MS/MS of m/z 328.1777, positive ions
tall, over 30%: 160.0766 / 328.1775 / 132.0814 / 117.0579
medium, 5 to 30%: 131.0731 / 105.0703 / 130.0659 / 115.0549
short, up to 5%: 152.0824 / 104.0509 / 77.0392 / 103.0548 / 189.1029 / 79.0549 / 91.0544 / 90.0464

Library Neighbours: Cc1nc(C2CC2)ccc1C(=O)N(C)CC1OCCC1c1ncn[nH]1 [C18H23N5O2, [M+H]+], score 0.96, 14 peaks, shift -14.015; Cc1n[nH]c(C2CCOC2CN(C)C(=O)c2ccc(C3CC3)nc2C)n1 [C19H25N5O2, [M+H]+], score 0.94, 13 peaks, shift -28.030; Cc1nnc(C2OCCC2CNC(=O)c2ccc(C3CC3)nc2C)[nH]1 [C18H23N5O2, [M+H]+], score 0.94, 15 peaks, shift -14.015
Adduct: [M+H]+
Formula: C17H21N5O2
Smiles: Cc1nc(C2CC2)ccc1C(=O)NCC1CCOC1c1ncn[nH]1
Instrument: Bruker timsTOF Pro 2
Collision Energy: 20/40/60 eV combined
Ccs: 181.9
